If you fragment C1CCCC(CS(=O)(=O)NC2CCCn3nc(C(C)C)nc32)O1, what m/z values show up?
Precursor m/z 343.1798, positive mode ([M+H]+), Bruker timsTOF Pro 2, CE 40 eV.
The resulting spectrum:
#M/Z;Abund
343.1793;26
164.1191;1000
122.0720;56
97.0767;65
95.0609;25
81.0702;22
68.0499;59
Collision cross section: 180.5
